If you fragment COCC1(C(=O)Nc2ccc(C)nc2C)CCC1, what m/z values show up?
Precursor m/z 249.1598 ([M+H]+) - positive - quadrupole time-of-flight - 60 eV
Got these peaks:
149.072; 100 / 148.063; 7 / 135.092; 22 / 123.092; 21 / 122.085; 26 / 121.077; 68 / 106.066; 18 / 105.046; 10 / 94.066; 26 / 93.058; 10 / 80.050; 25 / 79.055; 6 / 78.035; 7 / 77.039; 7
